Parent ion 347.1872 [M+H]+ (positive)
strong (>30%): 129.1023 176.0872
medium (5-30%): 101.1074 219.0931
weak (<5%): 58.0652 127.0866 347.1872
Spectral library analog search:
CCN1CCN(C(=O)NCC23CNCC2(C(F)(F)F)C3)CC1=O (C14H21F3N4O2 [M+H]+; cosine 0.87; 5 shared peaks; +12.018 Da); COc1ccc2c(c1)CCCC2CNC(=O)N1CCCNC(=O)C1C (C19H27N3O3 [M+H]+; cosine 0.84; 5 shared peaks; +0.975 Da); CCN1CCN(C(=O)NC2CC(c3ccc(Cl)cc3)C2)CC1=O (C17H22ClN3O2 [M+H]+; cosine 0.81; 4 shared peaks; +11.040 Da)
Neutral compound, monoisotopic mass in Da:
346.1805
Give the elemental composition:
C18H23FN4O2
Q: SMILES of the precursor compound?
CC1CN(C(=O)NCCc2cn(C)c3cc(F)ccc23)CC(=O)N1C
Which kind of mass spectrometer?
Orbitrap ID-X
Energy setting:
NCE 20%
